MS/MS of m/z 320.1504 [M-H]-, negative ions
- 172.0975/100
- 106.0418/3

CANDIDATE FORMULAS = C17H23NO5 (+0.2 ppm), C14H24FNO6 (-3.4 ppm), C12H23F4NO4 (+4.2 ppm), C10H20FN7O4 (+5.0 ppm); 27 CHNOPSFCl formulas within 10 ppm
FORMULA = C17H23NO5
FRAGMENTS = 172.0975 C8H14NO3-
SMILES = COc1ccccc1CC(=O)N(CCC(=O)O)C1CCOCC1
INSTRUMENT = Bruker timsTOF Pro 2
COLLISION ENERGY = 20/40/60 eV combined
CCS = 199.6
